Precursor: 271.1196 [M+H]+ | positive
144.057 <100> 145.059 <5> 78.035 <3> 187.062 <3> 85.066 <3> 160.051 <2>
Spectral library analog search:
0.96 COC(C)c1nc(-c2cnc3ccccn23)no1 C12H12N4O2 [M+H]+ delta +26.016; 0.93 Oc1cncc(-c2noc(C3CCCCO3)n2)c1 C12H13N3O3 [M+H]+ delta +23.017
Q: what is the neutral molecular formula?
C14H14N4O2
Structure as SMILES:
COC(c1nc(-c2cnc3ccccn23)no1)C1CC1
MS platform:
Bruker timsTOF Pro 2
Which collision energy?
40 eV
CCS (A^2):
164.5
